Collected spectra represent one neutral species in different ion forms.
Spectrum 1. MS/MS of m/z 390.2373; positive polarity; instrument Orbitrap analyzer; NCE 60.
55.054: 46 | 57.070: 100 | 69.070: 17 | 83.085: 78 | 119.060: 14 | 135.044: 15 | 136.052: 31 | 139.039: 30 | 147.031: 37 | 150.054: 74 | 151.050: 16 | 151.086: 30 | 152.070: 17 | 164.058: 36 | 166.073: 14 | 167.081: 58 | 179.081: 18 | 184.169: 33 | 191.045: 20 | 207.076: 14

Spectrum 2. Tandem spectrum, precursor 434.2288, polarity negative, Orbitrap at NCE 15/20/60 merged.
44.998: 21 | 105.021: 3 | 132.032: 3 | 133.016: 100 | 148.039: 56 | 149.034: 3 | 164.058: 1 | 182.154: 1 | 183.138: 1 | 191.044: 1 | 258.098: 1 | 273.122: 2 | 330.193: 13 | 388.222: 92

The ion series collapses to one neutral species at 389.2300 from 390.2373 as [M+H]+, 389.2306 from 434.2288 as [M+HCOO]-.
Determine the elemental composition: C21H31N3O4. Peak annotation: from the [M+H]+ precursor, 167.081 C8H11N2O2+, 150.054 C8H8NO2+, 83.085 C6H11+, 57.070 C4H9+, 55.054 C4H7+. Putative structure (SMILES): COc1cc(C=NNC(=O)C2CCC(C(C)(C)C)CC2)ccc1OCC(N)=O.
